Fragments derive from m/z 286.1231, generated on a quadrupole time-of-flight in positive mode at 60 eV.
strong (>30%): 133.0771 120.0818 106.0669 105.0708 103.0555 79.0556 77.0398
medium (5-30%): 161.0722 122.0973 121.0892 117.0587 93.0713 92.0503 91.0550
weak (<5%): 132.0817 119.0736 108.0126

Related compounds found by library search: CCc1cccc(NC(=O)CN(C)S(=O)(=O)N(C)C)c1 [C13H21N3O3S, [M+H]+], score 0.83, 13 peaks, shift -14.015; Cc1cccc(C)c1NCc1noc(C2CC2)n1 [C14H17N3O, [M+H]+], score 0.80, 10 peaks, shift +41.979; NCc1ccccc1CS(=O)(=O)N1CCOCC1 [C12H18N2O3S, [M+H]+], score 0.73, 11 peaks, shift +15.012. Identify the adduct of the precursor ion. [M+H]+. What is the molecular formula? C12H19N3O3S. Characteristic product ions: 77.0398 = phenyl. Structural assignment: Cc1cccc(C)c1NC(=O)CNS(=O)(=O)N(C)C.
